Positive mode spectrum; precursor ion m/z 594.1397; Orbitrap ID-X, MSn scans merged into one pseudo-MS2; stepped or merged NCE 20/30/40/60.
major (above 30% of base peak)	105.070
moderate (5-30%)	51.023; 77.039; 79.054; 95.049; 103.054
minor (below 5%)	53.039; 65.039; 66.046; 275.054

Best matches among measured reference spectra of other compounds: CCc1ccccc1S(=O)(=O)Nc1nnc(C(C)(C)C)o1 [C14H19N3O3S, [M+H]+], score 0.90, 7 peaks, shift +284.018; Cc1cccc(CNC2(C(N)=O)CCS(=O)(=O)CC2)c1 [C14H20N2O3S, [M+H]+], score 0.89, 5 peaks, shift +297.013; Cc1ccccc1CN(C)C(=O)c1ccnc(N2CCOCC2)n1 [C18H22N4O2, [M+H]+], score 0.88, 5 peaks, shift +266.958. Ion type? [M+H]+. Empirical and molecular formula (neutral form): C34H27NO5S2. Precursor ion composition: C34H28NO5S2+. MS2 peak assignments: 105.070 C8H9+, 103.054 C8H7+, 95.049 C6H7O+, 79.054 C6H7+, 77.039 C6H5+. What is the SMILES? COc1ccc(C(=O)c2ccccc2-c2ccc3c(c2)S(=O)(=O)Cc2cc(C(=O)NCc4ccc(C)cc4)sc2-3)cc1.
